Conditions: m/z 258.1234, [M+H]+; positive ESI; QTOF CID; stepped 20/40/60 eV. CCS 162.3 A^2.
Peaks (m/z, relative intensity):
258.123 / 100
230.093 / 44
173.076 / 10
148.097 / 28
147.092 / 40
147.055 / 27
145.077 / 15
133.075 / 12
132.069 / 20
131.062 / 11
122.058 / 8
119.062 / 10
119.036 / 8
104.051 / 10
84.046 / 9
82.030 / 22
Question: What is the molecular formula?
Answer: C14H15N3O2
Question: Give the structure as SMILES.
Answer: C1CCNc2ccc(NC(=O)c3cc(C)no3)cc21
Question: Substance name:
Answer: 3-methyl-N-(1,2,3,4-tetrahydroquinolin-6-yl)-1,2-oxazole-5-carboxamide
